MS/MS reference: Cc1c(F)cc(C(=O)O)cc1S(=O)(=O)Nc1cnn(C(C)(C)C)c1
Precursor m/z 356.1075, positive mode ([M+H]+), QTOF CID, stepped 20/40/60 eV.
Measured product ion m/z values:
300.046 (100) / 282.035 (45) / 201.002 (33) / 136.032 (14) / 198.986 (11) / 82.041 (7) / 108.037 (6) / 83.048 (5)
